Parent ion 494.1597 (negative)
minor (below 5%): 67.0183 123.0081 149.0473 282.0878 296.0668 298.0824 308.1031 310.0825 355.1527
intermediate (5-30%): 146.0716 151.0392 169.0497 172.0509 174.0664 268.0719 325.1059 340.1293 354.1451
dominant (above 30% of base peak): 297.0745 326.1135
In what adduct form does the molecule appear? [M+HCOO]-. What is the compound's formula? C21H27N3O6S. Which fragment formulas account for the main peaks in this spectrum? 354.1451 C19H20N3O4-, 174.0664 C9H8N3O-, 146.0716 C8H8N3-. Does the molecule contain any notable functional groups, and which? amide; aniline nitrogen; sulfonamide; benzene ring. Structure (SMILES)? CCOc1cc(C(=O)Nc2ccc3c(c2)N(C)S(=O)(=O)N3C)cc(OCC)c1OCC. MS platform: Orbitrap ID-X. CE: 60% (normalized).
